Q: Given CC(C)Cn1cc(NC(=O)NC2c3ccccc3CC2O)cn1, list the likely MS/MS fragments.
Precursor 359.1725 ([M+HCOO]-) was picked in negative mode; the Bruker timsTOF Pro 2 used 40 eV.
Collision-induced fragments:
Big peaks (>30%): 130.066 / 146.061 / 148.077
Mid-size peaks (5-30%): 137.071 / 156.047 / 164.083 / 174.056 / 295.156
Small peaks (<5%): 108.018 / 128.052
Ion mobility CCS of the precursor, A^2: 194.4
